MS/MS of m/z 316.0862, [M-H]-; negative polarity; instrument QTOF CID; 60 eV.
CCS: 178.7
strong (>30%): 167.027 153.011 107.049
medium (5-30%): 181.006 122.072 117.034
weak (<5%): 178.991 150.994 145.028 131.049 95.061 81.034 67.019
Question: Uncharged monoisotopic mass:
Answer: 317.0931
Question: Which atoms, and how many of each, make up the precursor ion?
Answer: C16H15ClN3O2-
Question: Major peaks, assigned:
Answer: 181.006 C9H6ClO2-, 167.027 C9H8ClO-, 153.011 C8H6ClO-, 122.072 C6H8N3-, 117.034 C8H5O-, 107.049 C7H7O-, 95.061 C5H7N2-
Question: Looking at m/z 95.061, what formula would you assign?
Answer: C5H7N2-
Question: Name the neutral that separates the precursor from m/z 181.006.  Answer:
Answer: C7H9N3
Question: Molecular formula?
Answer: C16H16ClN3O2
Question: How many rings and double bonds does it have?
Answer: 10
Question: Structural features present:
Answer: amide; benzene ring; pyrimidine; aryl chloride
Question: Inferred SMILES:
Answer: CCc1ncc(NC(=O)C2COc3ccc(Cl)cc3C2)cn1
